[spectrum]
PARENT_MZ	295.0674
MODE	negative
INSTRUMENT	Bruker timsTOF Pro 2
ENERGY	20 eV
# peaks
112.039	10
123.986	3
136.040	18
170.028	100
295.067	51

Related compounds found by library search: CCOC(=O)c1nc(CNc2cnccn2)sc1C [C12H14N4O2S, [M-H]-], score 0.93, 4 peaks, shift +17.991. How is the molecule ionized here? [M-H]-. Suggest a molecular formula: C12H13FN4O2S. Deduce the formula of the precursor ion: C12H12FN4O2S-. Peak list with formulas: 170.028 C7H8NO2S-. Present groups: ester, thiazole, pyrimidine, aryl fluoride. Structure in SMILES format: CCOC(=O)c1nc(CNc2cc(F)ncn2)sc1C.
